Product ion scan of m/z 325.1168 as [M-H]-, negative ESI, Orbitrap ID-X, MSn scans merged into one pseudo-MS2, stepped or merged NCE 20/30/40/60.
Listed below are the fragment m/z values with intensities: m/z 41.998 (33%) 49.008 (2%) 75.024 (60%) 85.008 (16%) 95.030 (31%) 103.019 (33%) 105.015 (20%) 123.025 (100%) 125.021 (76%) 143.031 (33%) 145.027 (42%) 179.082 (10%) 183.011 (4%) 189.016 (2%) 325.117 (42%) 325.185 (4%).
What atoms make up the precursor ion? C16H16F3N2O2-
What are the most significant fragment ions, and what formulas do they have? 125.021 C7H3F2-, 123.025 C7H4FO-, 75.024 C6H3-
Diagnostic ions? 41.998 = cyanate
Neutral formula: C16H17F3N2O2
Enter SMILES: O=C1CCC(NC(=O)c2cccc(C(F)F)c2F)C2(CCC2)N1
So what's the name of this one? 3-(difluoromethyl)-2-fluoro-N-{6-oxo-5-azaspiro[3.5]nonan-9-yl}benzamide
